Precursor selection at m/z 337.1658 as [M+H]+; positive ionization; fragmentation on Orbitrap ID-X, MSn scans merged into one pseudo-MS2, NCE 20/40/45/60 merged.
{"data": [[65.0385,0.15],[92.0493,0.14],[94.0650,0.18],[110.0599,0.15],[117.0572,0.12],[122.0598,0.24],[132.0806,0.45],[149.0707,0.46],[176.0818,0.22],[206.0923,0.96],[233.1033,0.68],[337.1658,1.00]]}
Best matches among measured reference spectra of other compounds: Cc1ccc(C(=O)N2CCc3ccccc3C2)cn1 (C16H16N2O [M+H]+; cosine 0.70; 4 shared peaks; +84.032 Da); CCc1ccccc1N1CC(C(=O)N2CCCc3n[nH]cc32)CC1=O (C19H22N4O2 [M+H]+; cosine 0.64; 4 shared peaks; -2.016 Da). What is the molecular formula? C19H20N4O2. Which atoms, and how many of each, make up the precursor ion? C19H21N4O2+. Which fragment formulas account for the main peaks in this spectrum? 233.1033 C11H13N4O2+, 206.0923 C10H12N3O2+, 176.0818 C9H10N3O+, 132.0806 C9H10N+, 117.0572 C8H7N+. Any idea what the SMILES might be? Cc1cnc2c(c1N1CCc3ccccc3C1)c(=O)n(C)c(=O)n2C.
